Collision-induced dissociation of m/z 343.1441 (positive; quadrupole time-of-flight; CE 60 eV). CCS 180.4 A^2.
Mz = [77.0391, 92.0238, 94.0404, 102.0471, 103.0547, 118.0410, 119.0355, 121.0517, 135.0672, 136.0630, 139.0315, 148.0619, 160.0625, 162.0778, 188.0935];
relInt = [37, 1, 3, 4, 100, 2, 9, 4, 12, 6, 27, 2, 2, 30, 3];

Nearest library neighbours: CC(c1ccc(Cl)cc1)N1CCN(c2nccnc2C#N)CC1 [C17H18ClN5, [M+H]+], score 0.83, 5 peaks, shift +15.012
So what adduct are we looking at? [M+H]+
Neutral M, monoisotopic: 342.1360
Formula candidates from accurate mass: C19H22ClF3 (+1.8 ppm), C17H19ClN6 (+2.5 ppm), C10H21F2N6O3P (-3.7 ppm), C17H24FO4P (-8.2 ppm); 65 CHNOPSFCl formulas within 10 ppm
Assigned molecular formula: C17H19ClN6
Determine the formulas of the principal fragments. 162.0778 C7H8N5+; 103.0547 C8H7+; 77.0391 C6H5+
Note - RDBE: 11
Present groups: tertiary amine, benzene ring, piperazine, imidazole, pyrimidine, aryl chloride
Proposed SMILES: CC(c1ccccc1Cl)N1CCN(c2ncnc3nc[nH]c23)CC1
